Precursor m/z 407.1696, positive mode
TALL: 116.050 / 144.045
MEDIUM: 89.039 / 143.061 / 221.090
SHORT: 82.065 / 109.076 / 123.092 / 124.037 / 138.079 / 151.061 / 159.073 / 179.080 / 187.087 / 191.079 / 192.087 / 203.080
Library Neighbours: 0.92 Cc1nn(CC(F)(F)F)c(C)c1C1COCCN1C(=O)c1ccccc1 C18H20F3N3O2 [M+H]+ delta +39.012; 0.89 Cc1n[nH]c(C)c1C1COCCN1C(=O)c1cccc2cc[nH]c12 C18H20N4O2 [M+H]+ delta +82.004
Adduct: [M+H]+
Neutral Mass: 406.1617
Formula: C20H21F3N4O2
Precursor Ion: C20H22F3N4O2+
Smiles: C1(c2c(C)nn(CC(F)(F)F)c2C)COCCN1C(=O)c1cccc2cc[nH]c12
Name: 7-{3-[3,5-dimethyl-1-(2,2,2-trifluoroethyl)-1H-pyrazol-4-yl]morpholine-4-carbonyl}-1H-indole
Instrument: Bruker timsTOF Pro 2
Collision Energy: 60 eV
Ccs: 194.4
